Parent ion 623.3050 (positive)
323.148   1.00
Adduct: [2M+Na]+
Formula: C16H20N4O2
Instrument: Bruker timsTOF Pro 2
Collision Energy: stepped 20/40/60 eV
Ccs: 249.8
